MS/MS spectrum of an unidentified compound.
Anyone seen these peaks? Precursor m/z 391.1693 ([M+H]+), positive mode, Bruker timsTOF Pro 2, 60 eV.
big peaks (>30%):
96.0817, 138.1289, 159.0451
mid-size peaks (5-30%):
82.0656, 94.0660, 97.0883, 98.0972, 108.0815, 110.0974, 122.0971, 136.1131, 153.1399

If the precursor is [M+H]+, then M = 391.1693 - 1.0073 = 390.1620 Da.
Taking C20H26N2O4S from the 117 candidates at 10 ppm (+1.8 ppm error, RDBE 9).
Product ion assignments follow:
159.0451 C10H7O2+, loss of C10H20N2O2S
153.1399 C9H17N2+, loss of C11H10O4S
138.1289 C9H16N+, loss of C11H11NO4S
136.1131 C9H14N+, loss of C11H13NO4S
110.0974 C7H12N+, loss of C13H15NO4S
108.0815 C7H10N+, loss of C13H17NO4S
98.0972 C6H12N+, loss of C14H15NO4S
96.0817 C6H10N+, loss of C14H17NO4S
94.0660 C6H8N+, loss of C14H19NO4S
Substructures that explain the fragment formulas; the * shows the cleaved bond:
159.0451 *Cc1c(C(*)=O)oc2ccccc12
153.1399 *NC1CC2CCCC(C1)N2C
138.1289 *C1CC2CCCC(C1)N2C
136.1131 *C1CC2CCCC(C1)N2C
These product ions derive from CN1C2CCCC1CC(NC(=O)c1oc3ccccc3c1CS(C)(=O)=O)C2, molecular formula C20H26N2O4S.
